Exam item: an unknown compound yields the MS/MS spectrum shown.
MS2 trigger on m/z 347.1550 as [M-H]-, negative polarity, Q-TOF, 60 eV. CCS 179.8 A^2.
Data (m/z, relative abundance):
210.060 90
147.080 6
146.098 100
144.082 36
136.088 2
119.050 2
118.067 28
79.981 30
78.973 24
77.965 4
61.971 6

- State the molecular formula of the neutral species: C17H24N4O2S
- Structural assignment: Cc1nnc(C(NS(=O)(=O)c2ccc3c(c2)CCCC3)C(C)C)[nH]1
